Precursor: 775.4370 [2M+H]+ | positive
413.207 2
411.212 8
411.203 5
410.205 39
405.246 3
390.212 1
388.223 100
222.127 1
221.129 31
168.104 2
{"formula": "C21H29N3O4", "smiles": "CC(NC(=O)C1CCCC1)C(=O)Nc1ccc(CC(=O)N2CCOCC2)cc1", "instrument": "Bruker timsTOF Pro 2", "collision_energy": "20 eV", "ccs": "284.4"}
